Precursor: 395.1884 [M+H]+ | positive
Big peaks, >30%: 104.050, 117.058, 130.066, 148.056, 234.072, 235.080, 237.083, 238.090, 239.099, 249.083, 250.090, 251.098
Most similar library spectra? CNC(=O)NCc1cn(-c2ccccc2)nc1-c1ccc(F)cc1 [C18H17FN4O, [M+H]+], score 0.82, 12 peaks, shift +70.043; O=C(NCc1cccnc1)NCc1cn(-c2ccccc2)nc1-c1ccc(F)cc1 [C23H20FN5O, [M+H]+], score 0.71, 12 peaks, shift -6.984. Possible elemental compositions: C15H29F3O8 (-0.8 ppm), C22H23FN4O2 (+1.6 ppm), C25H22N4O (+4.5 ppm), C16H28ClFN4O4 (+7.1 ppm), C11H29Cl2FN8O2 (+9.3 ppm); 99 CHNOPSFCl formulas within 10 ppm. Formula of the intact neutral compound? C22H23FN4O2. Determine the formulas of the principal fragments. 251.098 C16H12FN2+, 250.090 C16H11FN2+, 238.090 C15H11FN2+. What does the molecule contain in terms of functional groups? urea; benzene ring; pyrazole; aryl fluoride. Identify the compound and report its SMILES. O=C(NCc1cn(-c2ccccc2)nc1-c1ccc(F)cc1)NC1CCCOC1. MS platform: Bruker timsTOF Pro 2. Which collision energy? 60 eV. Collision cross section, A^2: 281.2.
